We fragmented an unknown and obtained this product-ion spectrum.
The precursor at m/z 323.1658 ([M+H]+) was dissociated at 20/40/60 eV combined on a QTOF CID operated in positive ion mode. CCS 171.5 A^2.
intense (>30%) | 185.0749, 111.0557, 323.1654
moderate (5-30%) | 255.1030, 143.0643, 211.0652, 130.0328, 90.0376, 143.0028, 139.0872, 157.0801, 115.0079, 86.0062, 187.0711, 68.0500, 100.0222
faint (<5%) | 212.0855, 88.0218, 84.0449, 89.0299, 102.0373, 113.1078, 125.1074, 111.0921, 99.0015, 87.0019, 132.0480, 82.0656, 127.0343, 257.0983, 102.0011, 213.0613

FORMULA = C14H22N6OS
SMILES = CCN(CC(C)C#N)C(=O)CSc1nnnn1C1CCCC1
